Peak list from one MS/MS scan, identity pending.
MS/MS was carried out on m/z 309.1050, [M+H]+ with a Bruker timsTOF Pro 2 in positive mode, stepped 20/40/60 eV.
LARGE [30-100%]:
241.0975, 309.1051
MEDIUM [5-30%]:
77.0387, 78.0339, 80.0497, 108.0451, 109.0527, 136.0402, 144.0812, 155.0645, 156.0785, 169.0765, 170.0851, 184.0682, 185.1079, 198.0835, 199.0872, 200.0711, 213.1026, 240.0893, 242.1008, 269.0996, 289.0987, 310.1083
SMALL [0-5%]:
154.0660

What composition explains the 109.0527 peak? C6H7NO+
Name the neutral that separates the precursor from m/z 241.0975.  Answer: CH2F2O
Formula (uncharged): C15H14F2N2O3
Determine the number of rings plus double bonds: 9
Functional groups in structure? amide, benzene ring, pyridine
Which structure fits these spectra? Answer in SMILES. Cc1ccc(NC(=O)c2ccn(C)c(=O)c2)cc1OC(F)F
